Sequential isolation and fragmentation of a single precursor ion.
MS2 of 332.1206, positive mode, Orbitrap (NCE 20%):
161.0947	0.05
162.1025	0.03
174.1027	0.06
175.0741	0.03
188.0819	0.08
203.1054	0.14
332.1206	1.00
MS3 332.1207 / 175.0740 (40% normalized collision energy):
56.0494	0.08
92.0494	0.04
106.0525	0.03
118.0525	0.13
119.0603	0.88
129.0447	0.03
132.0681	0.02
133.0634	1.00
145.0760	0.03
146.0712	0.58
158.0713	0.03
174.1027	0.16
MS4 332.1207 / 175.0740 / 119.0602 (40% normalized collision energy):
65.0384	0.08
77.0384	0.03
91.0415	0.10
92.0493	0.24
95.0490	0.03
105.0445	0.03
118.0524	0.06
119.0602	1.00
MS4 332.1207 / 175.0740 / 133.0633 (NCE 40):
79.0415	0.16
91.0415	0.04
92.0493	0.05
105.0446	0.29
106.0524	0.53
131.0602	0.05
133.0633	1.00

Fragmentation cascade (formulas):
C17H16F2N3O2+, minus C8H7F2O gives C9H9N3O+, minus C2H2NO gives C7H7N2+
C17H16F2N3O2+, minus C8H7F2O gives C9H9N3O+, minus C2H2O gives C7H7N3+
- What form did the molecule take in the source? [M+H]+
- Proposed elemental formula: C17H15F2N3O2
- Inferred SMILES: CCn1c(NC(=O)COc2ccc(F)cc2F)nc2ccccc21
